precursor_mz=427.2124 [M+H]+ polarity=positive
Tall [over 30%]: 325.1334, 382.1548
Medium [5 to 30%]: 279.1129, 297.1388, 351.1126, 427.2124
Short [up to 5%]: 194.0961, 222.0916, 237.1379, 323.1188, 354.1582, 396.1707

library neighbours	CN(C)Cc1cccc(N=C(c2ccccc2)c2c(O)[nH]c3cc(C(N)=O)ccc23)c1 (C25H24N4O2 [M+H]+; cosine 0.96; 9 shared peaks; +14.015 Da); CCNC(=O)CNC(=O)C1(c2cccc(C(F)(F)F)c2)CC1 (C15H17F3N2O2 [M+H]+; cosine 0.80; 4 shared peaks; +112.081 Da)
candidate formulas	C26H26N4O2 (-1.1 ppm), C15H28F2N6O6 (+3.0 ppm), C14H29F2N8O3P (-4.0 ppm); 57 CHNOPSFCl formulas within 5 ppm
formula	C26H26N4O2
rdbe	16
name	MEK inhibitor
smiles	CNC(=O)c1ccc2c(C(=Nc3cccc(CN(C)C)c3)c3ccccc3)c(O)[nH]c2c1
instrument	Orbitrap ID-X
collision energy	30% (normalized)
